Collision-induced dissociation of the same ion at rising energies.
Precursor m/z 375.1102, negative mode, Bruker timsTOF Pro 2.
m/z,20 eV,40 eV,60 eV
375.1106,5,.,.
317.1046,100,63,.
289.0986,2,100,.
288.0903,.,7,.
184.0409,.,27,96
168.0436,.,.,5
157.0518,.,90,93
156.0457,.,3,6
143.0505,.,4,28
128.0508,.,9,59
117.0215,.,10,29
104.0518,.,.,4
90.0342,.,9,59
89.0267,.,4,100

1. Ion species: [M-H]-
2. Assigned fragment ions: 317.1046 C18H13N4O2-, 184.0409 C11H6NO2-, 157.0518 C8H5N4-, 143.0505 C10H7O-, 128.0508 C9H6N-
3. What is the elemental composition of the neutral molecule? C20H16N4O4
4. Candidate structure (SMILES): Cn1nnc2cc(C(=O)Nc3ccc(OCC(=O)O)c4ccccc34)ccc21
